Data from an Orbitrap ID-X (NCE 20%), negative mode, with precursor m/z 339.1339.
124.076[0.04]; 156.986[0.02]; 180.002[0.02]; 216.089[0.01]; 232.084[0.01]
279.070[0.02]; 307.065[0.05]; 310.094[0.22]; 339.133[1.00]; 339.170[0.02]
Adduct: [M-H]-
Formula: C19H20N2O4
Smiles: CCOc1ccc(-c2n[nH]c(C)c2Oc2cccc(OC)c2)c(O)c1
